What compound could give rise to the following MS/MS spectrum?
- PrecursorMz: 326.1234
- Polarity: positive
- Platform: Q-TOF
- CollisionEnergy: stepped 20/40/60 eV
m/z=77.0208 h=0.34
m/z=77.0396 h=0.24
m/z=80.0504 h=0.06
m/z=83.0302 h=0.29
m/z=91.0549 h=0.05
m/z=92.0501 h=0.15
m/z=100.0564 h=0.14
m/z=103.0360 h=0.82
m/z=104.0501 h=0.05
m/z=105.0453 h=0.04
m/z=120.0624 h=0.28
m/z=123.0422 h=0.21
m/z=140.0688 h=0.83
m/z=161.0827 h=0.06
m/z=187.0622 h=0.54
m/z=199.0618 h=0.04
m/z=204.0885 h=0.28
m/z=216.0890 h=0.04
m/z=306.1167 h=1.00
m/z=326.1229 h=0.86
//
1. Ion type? [M+H]+
2. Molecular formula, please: C14H14F3N5O
3. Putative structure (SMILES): O=C(NCC1CC1C(F)(F)F)Nc1cnn(-c2ccccc2)n1
4. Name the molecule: rac-1-(2-phenyl-2H-1,2,3-triazol-4-yl)-3-{[(1R,2R)-2-(trifluoromethyl)cyclopropyl]methyl}urea
